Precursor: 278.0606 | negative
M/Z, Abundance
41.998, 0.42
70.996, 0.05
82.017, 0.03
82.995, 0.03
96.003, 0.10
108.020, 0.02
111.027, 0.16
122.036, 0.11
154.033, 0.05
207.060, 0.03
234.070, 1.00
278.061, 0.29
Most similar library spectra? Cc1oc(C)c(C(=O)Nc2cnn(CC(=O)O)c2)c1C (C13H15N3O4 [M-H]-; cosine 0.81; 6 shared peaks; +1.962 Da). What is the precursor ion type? [M-H]-. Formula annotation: C12H13N3O3S. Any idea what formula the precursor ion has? C12H12N3O3S-. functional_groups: carboxylic acid, amide, thiophene, pyrazole. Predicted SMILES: Cc1cc(C(=O)Nc2cnn(CC(=O)O)c2)sc1C. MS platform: Orbitrap ID-X. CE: NCE 20/30/60 merged.
